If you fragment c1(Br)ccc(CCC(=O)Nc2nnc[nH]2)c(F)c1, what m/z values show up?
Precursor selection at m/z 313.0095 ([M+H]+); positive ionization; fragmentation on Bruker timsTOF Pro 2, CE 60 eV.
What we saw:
85.0520   1.000 [C2H5N4+]
96.0381   0.080 [C6H5F+]
101.0391   0.032 [C8H5+]
102.0477   0.053
107.0302   0.099 [C7H4F+]
108.0380   0.223 [C7H5F+]
121.0457   0.070 [C8H6F+]
122.0537   0.441 [C8H7F+]
186.9559   0.725 [C7H5BrF+]
200.9723   0.030 [C8H7BrF+]
210.9558   0.041 [C9H5BrF+]
CCS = 161.7
